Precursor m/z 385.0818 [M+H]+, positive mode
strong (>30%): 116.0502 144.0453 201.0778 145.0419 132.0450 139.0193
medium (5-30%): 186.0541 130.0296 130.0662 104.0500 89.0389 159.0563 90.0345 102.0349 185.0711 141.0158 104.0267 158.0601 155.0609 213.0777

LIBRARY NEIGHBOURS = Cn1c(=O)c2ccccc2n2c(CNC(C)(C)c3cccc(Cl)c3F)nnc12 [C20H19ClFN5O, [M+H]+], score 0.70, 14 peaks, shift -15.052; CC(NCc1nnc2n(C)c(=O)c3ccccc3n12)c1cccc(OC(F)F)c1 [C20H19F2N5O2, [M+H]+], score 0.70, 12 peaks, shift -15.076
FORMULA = C17H13ClN6O3
GROUPS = aniline nitrogen; nitro; benzene ring; pyrimidine; aryl chloride
SMILES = Cn1c(=O)c2ccccc2n2c(CNc3ccc(Cl)c([N+](=O)[O-])c3)nnc12
INSTRUMENT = Bruker timsTOF Pro 2
COLLISION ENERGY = 60 eV
CCS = 179.7
